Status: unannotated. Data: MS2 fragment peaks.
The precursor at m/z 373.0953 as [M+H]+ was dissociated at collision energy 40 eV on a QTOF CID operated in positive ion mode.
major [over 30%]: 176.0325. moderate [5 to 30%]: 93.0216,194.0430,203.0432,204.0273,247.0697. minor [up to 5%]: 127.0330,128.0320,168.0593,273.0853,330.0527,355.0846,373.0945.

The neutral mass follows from [M+H]+ as 373.0953 - 1.0073 = 372.0880 Da.
Elemental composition C15H15F3N4O2S (+3.3 ppm, RDBE 9), picked from 158 formulas within 10 ppm.
Identify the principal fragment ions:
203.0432 C8H6F3N2O+, loss of C7H10N2OS
176.0325 C7H5F3NO+, loss of C8H11N3OS
Rough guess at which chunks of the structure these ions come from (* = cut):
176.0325 *c1cccc(OCC(F)(F)F)n1
Compound: O=C(c1cccc(OCC(F)(F)F)n1)N1CCN(c2nccs2)CC1; Formula: C15H15F3N4O2S
